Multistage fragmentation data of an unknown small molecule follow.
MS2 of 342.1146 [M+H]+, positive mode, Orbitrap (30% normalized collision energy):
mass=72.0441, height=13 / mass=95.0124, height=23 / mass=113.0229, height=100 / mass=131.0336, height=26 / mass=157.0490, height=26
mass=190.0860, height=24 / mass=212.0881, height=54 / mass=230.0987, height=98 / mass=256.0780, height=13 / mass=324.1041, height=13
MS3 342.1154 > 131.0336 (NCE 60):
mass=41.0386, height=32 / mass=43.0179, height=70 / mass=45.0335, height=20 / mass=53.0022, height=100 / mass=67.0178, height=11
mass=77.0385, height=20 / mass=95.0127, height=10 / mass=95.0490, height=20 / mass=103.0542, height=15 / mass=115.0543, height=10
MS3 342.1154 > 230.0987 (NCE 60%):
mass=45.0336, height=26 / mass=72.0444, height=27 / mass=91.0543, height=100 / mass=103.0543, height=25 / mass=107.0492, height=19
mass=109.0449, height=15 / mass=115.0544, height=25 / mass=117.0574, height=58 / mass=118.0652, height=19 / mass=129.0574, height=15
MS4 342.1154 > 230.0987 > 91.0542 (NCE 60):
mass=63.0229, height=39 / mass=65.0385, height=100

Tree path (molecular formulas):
C16H18F2NO5+ -(C5H4O3)-> C11H14F2NO2+ -(C4H7F2NO2)-> C7H7+
- What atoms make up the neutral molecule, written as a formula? C16H17F2NO5
- Deduced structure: O=C(O)C1(C(=O)N2CCOC(c3cccc(OC(F)F)c3)C2)CC1
